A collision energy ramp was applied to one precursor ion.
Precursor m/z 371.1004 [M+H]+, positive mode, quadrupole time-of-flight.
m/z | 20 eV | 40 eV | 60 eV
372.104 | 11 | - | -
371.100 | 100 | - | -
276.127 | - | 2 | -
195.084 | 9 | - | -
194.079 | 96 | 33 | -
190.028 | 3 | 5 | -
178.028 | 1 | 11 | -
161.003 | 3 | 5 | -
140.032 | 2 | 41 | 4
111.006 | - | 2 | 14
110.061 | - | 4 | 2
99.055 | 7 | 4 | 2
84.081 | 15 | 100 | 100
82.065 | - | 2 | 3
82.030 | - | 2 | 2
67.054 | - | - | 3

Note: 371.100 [C12H18F3N4O4S+] is the top peak at low CE, replaced by 84.081 [C5H10N+] once the energy is high.
fragments	194.079 C8H11F3NO+, 178.028 C4H8N3O3S+, 140.032 C4H5F3NO+, 111.006 C3H2F3O+, 84.081 C5H10N+
formula	C12H17F3N4O4S
name	3-amino-5-methyl-N-[1-(3,3,3-trifluoropropanoyl)piperidin-4-yl]-1,2-oxazole-4-sulfonamide
smiles	Cc1onc(N)c1S(=O)(=O)NC1CCN(C(=O)CC(F)(F)F)CC1
